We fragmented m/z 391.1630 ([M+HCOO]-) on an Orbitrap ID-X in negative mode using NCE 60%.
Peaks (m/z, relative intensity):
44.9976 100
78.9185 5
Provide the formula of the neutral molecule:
C18H18N8
SMILES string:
Cc1nnc2ccc(N3CC4CN(c5cccnc5C#N)CC4C3)nn12
